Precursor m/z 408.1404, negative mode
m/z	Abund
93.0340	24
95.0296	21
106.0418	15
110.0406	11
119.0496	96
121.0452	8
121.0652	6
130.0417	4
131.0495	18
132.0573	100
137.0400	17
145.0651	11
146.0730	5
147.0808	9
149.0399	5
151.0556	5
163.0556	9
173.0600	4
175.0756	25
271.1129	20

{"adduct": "[M-H]-", "neutral_mass": "409.1489", "formula": "C24H21F2NO3", "fragments": "175.0756 C11H11O2-; 145.0651 C10H9O-; 132.0573 C9H8O-; 131.0495 C9H7O-; 119.0496 C8H7O-; 106.0418 C7H6O-; 95.0296 C6H4F-; 93.0340 C6H5O-", "rdbe": "14", "name": "Ezetimibe", "smiles": "c1cc(C(O)CCC2C(=O)N(c3ccc(F)cc3)C2c2ccc(O)cc2)ccc1F", "instrument": "Orbitrap ID-X", "collision_energy": "NCE 60"}
